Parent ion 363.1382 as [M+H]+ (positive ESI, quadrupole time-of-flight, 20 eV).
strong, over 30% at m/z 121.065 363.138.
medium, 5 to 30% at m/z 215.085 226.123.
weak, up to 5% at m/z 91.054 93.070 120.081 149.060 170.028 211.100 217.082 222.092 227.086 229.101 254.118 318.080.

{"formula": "C18H22N2O4S", "smiles": "COc1ccccc1CC(=O)Nc1cc(S(=O)(=O)N(C)C)ccc1C"}
